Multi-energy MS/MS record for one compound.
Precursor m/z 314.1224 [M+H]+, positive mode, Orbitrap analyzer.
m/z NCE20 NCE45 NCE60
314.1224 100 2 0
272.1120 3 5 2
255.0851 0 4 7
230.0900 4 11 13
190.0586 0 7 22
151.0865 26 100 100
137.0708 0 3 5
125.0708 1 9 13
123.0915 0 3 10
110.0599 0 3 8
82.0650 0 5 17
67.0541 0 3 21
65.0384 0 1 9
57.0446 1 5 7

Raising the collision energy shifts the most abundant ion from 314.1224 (C13H15F3N5O+) to 151.0865 (C8H11N2O+).
Fragments	230.0900 C10H11F3N3+, 190.0586 C7H7F3N3+, 151.0865 C8H11N2O+, 125.0708 C6H9N2O+, 82.0650 C5H8N+, 67.0541 C5H7+
Formula	C13H14F3N5O
Smiles	Cc1nnc(C2CCCN(c3nccc(C(F)(F)F)n3)C2)o1
